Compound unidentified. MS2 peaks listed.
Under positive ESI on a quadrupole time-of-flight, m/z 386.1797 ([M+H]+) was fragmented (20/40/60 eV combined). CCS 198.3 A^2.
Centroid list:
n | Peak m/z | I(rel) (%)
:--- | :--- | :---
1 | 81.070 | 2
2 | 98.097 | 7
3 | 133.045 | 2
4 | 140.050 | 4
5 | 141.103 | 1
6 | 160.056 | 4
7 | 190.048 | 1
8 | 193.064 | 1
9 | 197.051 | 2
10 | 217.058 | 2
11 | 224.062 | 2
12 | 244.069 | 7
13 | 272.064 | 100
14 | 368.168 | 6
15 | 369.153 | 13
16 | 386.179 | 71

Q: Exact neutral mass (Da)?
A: 385.1714
Q: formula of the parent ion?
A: C20H22F2N5O+
Q: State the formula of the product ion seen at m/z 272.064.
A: C14H8F2N3O+
Q: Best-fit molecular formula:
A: C20H21F2N5O
Q: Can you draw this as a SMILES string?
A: NCC1CCCCN1C(=O)c1cnn2c(-c3ccccc3)cc(C(F)F)nc12
